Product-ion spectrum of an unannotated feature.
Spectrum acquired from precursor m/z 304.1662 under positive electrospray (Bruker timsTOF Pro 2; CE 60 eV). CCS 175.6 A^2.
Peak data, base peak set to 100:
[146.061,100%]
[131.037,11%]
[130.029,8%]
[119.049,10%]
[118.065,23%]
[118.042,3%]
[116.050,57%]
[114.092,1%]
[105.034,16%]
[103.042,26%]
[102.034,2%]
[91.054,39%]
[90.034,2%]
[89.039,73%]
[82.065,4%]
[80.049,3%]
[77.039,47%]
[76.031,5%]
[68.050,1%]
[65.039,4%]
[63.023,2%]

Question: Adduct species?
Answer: [M+H]+
Question: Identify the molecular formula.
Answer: C16H21N3O3
Question: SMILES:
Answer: COCC1(C(N)=O)CCCN1Cc1ccc(C#N)c(OC)c1
